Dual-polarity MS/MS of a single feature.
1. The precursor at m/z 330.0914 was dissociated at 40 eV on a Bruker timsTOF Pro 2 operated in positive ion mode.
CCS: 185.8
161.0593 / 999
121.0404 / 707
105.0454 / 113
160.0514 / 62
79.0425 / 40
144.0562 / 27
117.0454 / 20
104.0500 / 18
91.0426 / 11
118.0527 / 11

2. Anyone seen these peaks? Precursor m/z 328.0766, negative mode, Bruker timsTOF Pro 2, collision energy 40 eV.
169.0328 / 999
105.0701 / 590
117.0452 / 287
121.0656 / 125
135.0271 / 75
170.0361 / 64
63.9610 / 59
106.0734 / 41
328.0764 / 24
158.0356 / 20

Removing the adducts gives 329.0841 from 330.0914 as [M+H]+; 329.0839 from 328.0766 as [M-H]-.
formula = C16H15N3O3S
fragments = from the [M-H]- precursor, 169.0328 C8H9O2S-; 135.0271 C8H7S-; 117.0452 C7H5N2-; 105.0701 C8H9-; 63.9610 O2S-
smiles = Cc1ccc(C)c(S(=O)(=O)Nc2cc(-c3cccnc3)on2)c1
